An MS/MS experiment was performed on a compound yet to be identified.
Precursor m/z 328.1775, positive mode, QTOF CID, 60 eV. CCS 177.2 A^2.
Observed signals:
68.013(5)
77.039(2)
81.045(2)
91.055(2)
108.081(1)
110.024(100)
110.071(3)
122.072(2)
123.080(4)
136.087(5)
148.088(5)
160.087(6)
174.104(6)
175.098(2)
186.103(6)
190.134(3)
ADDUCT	[M+H]+
FORMULA	C17H21N5O2
SMILES	Cc1ocnc1C(=O)N1CC(c2nc(C3CC3)n[nH]2)C(C2CC2)C1
NAME	3-cyclopropyl-5-[(3R,4R)-4-cyclopropyl-1-(5-methyl-1,3-oxazole-4-carbonyl)pyrrolidin-3-yl]-1H-1,2,4-triazole
